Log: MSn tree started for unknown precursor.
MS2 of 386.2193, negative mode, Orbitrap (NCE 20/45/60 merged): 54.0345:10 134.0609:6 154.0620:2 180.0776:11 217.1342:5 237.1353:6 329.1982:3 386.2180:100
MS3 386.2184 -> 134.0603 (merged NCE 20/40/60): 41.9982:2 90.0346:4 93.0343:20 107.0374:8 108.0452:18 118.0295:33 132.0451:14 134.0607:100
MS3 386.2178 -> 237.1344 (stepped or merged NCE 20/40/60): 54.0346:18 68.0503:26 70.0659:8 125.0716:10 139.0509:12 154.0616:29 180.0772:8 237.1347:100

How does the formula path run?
C20H28N5O3- -(C12H20N4O2)-> C8H8NO-
C20H28N5O3- -(C9H11NO)-> C11H17N4O2-
What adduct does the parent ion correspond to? [M-H]-. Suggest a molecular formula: C20H29N5O3. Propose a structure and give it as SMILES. COc1ccccc1N1CCN(CCCNc2cc(=O)n(C)c(=O)n2C)CC1. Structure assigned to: urapidil.
